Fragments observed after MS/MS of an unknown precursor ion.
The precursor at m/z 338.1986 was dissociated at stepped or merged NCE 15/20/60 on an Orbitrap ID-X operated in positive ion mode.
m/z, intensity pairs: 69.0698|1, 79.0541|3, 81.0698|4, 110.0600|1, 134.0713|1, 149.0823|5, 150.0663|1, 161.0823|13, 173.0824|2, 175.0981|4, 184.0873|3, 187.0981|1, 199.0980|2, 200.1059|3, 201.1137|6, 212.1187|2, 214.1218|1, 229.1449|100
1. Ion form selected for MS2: [M+H]+
2. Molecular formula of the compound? C19H23N5O
3. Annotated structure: n1c(C)cc2c(N3CCC(COc4ccncc4C)CC3)nccn12
